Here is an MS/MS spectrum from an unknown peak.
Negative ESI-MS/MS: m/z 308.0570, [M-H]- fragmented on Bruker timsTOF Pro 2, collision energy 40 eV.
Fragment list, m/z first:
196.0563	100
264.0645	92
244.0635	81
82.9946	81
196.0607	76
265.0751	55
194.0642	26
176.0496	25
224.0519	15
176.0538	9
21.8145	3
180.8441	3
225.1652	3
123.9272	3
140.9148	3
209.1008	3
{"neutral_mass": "309.0646", "precursor_ion": "C12H13F3NO3S-", "fragments": "194.0642 C10H12NOS-; 176.0538 C10H10NS-", "formula": "C12H14F3NO3S", "rdbe": "5", "groups": "carboxylic acid, amide, thiophene, trifluoromethyl", "smiles": "c1(C(=O)O)ccc(C(=O)NC(C(C)CC)C(F)(F)F)s1"}
